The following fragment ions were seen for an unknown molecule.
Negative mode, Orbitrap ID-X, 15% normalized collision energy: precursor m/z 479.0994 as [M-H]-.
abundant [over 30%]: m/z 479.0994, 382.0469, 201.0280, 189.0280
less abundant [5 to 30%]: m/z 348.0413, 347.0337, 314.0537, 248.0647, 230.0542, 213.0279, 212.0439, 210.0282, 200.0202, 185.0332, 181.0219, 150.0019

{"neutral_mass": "480.1079", "precursor_ion": "C21H18F3N4O4S-", "fragments": "248.0647 C9H9F3N3O2-, 213.0279 C9H4F3N2O-, 212.0439 C9H5F3N3-, 201.0280 C8H4F3N2O-, 189.0280 C7H4F3N2O-", "formula": "C21H19F3N4O4S", "rdbe": "13", "groups": "amide; aniline nitrogen; nitro; thioether; benzene ring; trifluoromethyl", "smiles": "O=[N+]([O-])c1cc(C(F)(F)F)ccc1NCCNC(=O)c1ccccc1SCc1cc(C)no1"}
